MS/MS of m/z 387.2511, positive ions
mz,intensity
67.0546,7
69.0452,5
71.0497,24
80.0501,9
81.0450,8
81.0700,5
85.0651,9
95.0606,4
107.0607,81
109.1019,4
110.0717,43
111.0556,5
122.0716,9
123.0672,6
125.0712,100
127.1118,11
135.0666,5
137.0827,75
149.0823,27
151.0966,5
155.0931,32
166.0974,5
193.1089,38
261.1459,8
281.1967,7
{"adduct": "[M+H]+", "formula": "C20H30N6O2", "precursor_ion": "C20H31N6O2+", "fragments": "137.0827 C6H9N4+; 125.0712 C6H9N2O+; 107.0607 C6H7N2+", "name": "N-[2-(propan-2-yl)oxan-3-yl]-6-{2-[(1H-pyrazol-1-yl)methyl]morpholin-4-yl}pyrimidin-4-amine", "smiles": "CC(C)C1OCCCC1Nc1cc(N2CCOC(Cn3cccn3)C2)ncn1", "instrument": "Bruker timsTOF Pro 2", "collision_energy": "60 eV", "ccs": "197.7"}
